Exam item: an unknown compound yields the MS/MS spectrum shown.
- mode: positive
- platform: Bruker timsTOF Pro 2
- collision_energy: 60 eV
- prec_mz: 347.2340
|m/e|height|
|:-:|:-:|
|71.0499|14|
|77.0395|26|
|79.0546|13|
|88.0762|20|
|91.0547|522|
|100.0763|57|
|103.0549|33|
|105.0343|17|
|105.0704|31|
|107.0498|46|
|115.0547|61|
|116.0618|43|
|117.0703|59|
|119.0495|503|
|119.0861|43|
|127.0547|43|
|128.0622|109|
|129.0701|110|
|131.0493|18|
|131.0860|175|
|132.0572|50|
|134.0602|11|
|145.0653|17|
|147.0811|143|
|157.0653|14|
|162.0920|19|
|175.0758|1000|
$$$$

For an [M+H]+ ion, the uncharged species has mass 347.2340 - 1.0073 = 346.2267 Da.
Only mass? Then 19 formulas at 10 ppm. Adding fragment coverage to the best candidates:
C13H30N8OS +1.1 ppm, 55%
C20H30N2O3 +3.1 ppm, 99%
C18H27FN6 -4.0 ppm, 40%
C25H30O -8.5 ppm, 64%
C17H32ClFN4 -9.3 ppm, 60%
Under C20H30N2O3, m/z 175.0758 reads as C11H11O2+; under C25H30O it has no valid formula.
With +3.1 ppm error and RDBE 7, C20H30N2O3 fits the fragments better than the alternatives.
Fragment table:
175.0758 C11H11O2+, loss of C9H20N2O
147.0811 C10H11O+, loss of C10H20N2O2
131.0860 C10H11+, loss of C10H20N2O3
119.0495 C8H7O+, loss of C12H24N2O2
91.0547 C7H7+, loss of C13H24N2O3; benzyl/tropylium
Structural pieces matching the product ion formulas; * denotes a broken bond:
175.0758 *C(=O)c1cccc(C2CCOC2)c1
147.0811 *c1cccc(C2CCOC2)c1
Spectrum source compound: CC(C)C(CNC(=O)c1cccc(C2CCOC2)c1)N1CCOCC1, C20H30N2O3.
